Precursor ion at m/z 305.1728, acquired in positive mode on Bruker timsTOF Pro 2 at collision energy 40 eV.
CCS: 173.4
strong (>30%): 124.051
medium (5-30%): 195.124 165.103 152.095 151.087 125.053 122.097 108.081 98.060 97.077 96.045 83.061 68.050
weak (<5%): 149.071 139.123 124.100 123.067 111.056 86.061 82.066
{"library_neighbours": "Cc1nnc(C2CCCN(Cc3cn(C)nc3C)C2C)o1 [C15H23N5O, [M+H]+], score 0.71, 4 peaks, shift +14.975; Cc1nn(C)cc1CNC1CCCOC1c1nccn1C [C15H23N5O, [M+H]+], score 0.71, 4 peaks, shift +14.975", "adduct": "[M+H]+", "formula": "C14H20N6O2", "fragments": "195.124 C9H15N4O+, 151.087 C8H11N2O+, 124.051 C5H6N3O+, 98.060 C5H8NO+, 97.077 C5H9N2+, 96.045 C5H6NO+, 83.061 C4H7N2+, 68.050 C4H6N+", "smiles": "Cc1c(C(=O)NC(c2nc(C3CC3)no2)C(C)C)nnn1C"}
